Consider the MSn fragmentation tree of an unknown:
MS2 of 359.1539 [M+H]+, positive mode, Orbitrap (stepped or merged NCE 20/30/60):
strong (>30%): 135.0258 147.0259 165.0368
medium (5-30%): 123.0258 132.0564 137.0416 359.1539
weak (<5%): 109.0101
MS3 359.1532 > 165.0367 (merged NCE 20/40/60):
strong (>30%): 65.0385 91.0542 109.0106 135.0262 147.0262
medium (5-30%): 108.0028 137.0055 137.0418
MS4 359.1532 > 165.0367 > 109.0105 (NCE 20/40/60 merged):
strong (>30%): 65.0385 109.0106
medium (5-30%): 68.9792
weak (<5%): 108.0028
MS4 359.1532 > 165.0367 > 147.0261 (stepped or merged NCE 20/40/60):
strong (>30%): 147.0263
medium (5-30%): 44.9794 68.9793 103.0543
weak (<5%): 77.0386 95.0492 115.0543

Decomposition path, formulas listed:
C18H23N4O2S+ -(C9H14N4O)-> C9H9OS+ -(C3H4O)-> C6H5S+
C18H23N4O2S+ -(C9H14N4O)-> C9H9OS+ -(H2O)-> C9H7S+
Which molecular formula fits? C18H22N4O2S
Suggested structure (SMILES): CCSc1ccccc1C(=O)N1CCC(n2cc(NC(C)=O)cn2)C1
